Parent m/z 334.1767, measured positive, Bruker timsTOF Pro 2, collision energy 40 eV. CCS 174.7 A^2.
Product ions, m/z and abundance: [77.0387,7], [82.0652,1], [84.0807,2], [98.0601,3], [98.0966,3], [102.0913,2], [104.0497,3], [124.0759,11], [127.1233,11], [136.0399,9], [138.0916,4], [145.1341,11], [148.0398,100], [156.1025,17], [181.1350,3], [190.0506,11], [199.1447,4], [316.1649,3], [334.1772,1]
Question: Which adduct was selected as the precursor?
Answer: [M+H]+
Question: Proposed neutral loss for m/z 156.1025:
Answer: C9H10N2O2
Question: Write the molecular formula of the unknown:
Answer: C17H23N3O4
Question: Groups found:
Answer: amide, alcohol, tertiary amine, benzene ring, piperazine
Question: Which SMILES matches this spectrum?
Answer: CC(O)CN1CCN(C(=O)CCn2c(=O)oc3ccccc32)CC1
